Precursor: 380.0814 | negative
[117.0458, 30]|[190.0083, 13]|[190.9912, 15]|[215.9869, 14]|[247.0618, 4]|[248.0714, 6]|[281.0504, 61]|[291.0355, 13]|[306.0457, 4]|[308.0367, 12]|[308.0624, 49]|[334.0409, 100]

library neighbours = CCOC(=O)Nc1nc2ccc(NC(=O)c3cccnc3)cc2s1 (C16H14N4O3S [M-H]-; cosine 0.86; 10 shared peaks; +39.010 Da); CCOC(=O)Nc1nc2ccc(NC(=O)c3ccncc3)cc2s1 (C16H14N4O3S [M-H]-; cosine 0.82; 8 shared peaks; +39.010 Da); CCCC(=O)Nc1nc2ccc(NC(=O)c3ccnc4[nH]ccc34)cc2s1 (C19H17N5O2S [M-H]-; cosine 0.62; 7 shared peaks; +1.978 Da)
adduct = [M-H]-
formula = C18H15N5O3S
fragments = 334.0409 C16H8N5O2S-, 308.0624 C15H10N5OS-, 117.0458 C7H5N2-
smiles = c1cc(C(=O)Nc2ccc3nc(NC(=O)OCC)sc3c2)c2cc[nH]c2n1
instrument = Bruker timsTOF Pro 2
collision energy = 40 eV
ccs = 198.5
